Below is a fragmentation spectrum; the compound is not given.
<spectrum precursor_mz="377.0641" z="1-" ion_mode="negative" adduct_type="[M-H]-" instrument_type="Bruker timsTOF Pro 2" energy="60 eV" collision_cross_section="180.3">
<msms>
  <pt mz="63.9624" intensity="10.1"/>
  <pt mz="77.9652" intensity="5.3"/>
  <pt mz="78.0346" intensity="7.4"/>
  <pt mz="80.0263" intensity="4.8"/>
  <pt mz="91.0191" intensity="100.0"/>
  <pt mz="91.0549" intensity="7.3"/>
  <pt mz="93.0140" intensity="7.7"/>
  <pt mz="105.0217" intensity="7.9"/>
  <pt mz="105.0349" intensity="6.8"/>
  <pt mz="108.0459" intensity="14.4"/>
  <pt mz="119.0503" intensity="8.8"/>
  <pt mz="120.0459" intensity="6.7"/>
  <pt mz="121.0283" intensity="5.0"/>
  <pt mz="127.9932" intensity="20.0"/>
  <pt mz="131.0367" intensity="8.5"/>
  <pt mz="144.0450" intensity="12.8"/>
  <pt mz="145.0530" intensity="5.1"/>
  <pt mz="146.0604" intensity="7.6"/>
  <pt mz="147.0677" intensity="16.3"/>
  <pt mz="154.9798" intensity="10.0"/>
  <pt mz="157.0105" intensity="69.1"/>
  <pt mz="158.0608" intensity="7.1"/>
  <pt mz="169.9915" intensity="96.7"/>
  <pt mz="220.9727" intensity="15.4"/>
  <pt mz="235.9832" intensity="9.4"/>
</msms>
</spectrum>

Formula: C14H16F2N2O6S
Groups: carboxylic acid, tertiary amine, sulfonamide, benzene ring, piperidine
Smiles: C1CN(CC(=O)O)CCC1NS(=O)(=O)c1ccc2c(c1)OC(F)(F)O2
